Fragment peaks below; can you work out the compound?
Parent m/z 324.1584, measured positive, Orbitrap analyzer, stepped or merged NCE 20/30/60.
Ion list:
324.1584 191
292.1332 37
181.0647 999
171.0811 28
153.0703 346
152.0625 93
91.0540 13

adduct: [M+H]+
neutral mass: 323.1521
precursor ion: C20H22NO3+
fragments: 292.1332 C19H18NO2+, 181.0647 C13H9O+, 153.0703 C12H9+, 152.0625 C12H8+
neutral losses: CH4O (methanol) to 292.1332
formula: C20H21NO3
rdbe: 11
groups: ester, amide, methoxy, benzene ring, piperidine
smiles: COC(=O)C1CCCN(C(=O)c2ccc(-c3ccccc3)cc2)C1
